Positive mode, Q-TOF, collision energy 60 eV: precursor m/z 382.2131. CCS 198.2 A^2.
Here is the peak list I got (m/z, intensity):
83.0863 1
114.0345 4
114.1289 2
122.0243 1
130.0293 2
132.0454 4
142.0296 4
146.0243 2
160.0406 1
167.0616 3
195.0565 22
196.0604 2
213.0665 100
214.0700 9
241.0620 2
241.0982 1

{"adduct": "[M+H]+", "neutral_mass": "381.2052", "formula": "C22H27N3O3", "fragments": "213.0665 C12H9N2O2+, 195.0565 C12H7N2O+, 142.0296 C9H4NO+, 132.0454 C8H6NO+, 114.0345 C8H4N+", "smiles": "c1cccc(NC(=O)c2coc(C3CCC3)n2)c1C(=O)N(C)C1CCCCC1", "name": "2-cyclobutyl-N-{2-[cyclohexyl(methyl)carbamoyl]phenyl}-1,3-oxazole-4-carboxamide"}
